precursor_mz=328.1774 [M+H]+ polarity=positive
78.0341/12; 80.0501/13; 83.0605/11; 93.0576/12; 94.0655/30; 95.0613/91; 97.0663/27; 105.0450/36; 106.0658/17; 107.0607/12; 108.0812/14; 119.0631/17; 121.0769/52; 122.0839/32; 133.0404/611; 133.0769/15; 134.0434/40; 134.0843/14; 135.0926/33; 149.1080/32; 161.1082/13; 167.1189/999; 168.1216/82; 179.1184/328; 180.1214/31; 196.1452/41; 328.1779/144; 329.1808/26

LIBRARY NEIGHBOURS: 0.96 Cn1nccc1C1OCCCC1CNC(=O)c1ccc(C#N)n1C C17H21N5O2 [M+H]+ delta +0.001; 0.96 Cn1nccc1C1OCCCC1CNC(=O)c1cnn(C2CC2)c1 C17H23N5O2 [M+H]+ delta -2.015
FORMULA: C17H21N5O2
FRAGMENTS: 179.1184 C10H15N2O+; 167.1189 C9H15N2O+; 133.0404 C7H5N2O+
SMILES: Cc1[nH]c(C#N)cc1C(=O)NCC1CCCOC1c1ccnn1C
INSTRUMENT: Bruker timsTOF Pro 2
COLLISION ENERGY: 20/40/60 eV combined
CCS: 184.3
